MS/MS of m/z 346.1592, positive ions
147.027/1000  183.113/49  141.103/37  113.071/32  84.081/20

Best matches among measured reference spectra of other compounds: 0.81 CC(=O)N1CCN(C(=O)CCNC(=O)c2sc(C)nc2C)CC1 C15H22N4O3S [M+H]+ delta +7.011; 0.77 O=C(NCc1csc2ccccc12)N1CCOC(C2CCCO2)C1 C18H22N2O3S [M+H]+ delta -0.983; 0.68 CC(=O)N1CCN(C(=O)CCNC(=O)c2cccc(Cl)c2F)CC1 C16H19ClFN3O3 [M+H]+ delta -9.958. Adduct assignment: [M+H]+. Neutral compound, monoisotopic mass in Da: 345.1511. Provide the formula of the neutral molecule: C18H23N3O2S. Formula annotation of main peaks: 183.113 C9H15N2O2+, 147.027 C9H7S+, 141.103 C7H13N2O+. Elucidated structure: CC(=O)N(C)C1CCN(C(=O)NCc2csc3ccccc23)CC1. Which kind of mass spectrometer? Bruker timsTOF Pro 2. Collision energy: 40 eV. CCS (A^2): 179.8.
